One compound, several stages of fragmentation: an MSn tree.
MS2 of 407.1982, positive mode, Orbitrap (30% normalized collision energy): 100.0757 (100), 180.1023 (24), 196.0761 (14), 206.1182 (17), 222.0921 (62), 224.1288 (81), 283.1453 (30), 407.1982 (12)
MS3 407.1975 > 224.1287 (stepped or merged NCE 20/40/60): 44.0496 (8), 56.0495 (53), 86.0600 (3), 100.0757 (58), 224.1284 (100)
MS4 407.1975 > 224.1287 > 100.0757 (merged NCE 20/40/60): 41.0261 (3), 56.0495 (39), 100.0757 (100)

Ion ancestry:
C24H27N2O4+ -(C12H9NO)-> C12H18NO3+ -(C7H8O2)-> C5H10NO+
Question: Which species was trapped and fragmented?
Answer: [M+H]+
Question: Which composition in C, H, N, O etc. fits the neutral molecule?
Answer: C24H26N2O4
Question: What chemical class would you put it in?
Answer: Organoheterocyclic compounds > Indoles and derivatives > Carbazoles
Question: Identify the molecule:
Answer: carvedilol
Question: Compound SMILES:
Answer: COc1ccccc1OCCNCC(O)COc1cccc2[nH]c3ccccc3c12
